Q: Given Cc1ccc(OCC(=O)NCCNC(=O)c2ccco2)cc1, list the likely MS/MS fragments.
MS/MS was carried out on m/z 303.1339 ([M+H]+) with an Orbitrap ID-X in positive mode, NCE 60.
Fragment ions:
'44.050','5' (C2H6N+) | '84.068','7' (C4H8N2+) | '85.052','39' (C4H7NO+) | '91.054','6' (C7H7+) | '93.070','5' (C7H9+) | '95.013','100' (C5H3O2+) | '121.065','23' (C8H9O+) | '138.055','56' (C7H8NO2+)
